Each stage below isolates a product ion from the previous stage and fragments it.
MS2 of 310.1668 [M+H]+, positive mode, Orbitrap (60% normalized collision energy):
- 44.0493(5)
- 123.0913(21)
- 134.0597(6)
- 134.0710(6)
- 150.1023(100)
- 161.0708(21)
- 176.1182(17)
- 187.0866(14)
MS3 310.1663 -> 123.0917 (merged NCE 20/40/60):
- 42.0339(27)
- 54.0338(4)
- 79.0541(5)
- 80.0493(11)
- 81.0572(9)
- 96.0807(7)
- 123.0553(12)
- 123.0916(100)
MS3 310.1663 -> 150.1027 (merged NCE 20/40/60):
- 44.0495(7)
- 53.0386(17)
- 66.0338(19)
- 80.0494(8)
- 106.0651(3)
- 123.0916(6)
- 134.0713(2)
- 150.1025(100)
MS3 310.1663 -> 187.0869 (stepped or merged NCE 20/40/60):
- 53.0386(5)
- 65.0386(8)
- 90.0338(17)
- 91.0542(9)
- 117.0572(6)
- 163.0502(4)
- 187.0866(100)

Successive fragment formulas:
C17H20N5O+ -(C9H8N2O)-> C8H12N3+
C17H20N5O+ -(C6H9N3)-> C11H11N2O+
FORMULA: C17H19N5O
SMILES: Cc1ncnc(N2CCN(c3nc4ccccc4o3)CC2)c1C
NAME: 2-[4-(5,6-Dimethylpyrimidin-4-yl)piperazin-1-yl]-1,3-benzoxazole
